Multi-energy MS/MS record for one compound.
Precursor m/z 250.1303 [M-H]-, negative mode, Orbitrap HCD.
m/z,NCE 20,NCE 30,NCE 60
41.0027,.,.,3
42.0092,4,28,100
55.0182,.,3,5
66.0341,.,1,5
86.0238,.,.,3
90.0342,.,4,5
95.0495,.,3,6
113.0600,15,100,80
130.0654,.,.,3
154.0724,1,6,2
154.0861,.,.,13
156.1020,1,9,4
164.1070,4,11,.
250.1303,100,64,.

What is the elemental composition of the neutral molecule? C11H17N5O2
Translate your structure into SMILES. [nH]1nnc(C2CN(C(=O)C3CC3(C)C)CCO2)n1
